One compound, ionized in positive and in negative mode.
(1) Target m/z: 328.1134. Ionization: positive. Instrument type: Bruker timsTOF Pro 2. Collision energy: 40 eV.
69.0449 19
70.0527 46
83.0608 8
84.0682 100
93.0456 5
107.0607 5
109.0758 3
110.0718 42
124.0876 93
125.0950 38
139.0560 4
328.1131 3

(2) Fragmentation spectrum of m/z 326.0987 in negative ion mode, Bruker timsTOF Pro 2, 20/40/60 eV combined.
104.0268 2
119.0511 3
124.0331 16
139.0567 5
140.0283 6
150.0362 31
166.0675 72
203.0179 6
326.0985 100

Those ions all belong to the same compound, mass 327.1061 from 328.1134 as [M+H]+; 327.1060 from 326.0987 as [M-H]-.
Question: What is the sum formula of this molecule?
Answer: C14H18FN3O3S
Question: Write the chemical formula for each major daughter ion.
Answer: from the [M+H]+ precursor, 139.0560 C8H8FO+; 110.0718 C5H8N3+; 107.0607 C6H7N2+; 83.0608 C4H7N2+
Question: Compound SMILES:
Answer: CCc1nn(C)cc1NS(=O)(=O)c1ccc(OC)c(F)c1C
Question: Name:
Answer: N-(3-ethyl-1-methyl-1H-pyrazol-4-yl)-3-fluoro-4-methoxy-2-methylbenzene-1-sulfonamide
